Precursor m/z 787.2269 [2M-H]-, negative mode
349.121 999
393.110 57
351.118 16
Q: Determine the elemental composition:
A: C16H21F3N2O4S
Q: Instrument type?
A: Bruker timsTOF Pro 2
Q: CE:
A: 40 eV
Q: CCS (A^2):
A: 257.6
